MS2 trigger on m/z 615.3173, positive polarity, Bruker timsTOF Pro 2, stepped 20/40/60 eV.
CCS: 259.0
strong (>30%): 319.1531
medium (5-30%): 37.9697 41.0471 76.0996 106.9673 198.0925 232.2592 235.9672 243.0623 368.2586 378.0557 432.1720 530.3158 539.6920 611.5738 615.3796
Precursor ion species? [2M+Na]+
Identify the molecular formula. C17H20N4O
Compound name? 1,3-dimethyl-4-(5-methylpyrazine-2-carbonyl)-2,3,4,5-tetrahydro-1H-1,4-benzodiazepine
Annotated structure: N1(C(=O)c2cnc(C)cn2)Cc2ccccc2N(C)CC1C
